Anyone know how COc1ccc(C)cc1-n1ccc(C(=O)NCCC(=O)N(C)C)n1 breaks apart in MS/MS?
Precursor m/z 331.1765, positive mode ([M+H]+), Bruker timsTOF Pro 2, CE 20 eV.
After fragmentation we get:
100.077 0.06 [C5H10NO+]; 214.098 0.03 [C12H12N3O+]; 215.082 0.31 [C12H11N2O2+]; 232.108 0.07 [C12H14N3O2+]; 244.109 0.47 [C13H14N3O2+]; 286.119 1.00 [C15H16N3O3+]; 331.178 0.08 [C17H23N4O3+]
Collision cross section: 187.0
